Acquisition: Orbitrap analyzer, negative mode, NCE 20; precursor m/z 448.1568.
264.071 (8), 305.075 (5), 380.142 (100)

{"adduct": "[M+Cl]-", "formula": "C23H28ClN3O2"}
